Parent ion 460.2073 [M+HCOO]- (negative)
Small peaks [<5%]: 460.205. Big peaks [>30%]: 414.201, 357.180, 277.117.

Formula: C20H28F3N3O3. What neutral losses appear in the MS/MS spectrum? CH2O2 (formic acid from the adduct) to 414.201. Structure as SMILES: CCc1cc(C(=O)N(CC(=O)NC)CC2CCC(C(F)(F)F)CC2)cn(C)c1=O. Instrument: Bruker timsTOF Pro 2. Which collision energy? 20 eV. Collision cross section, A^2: 221.3.
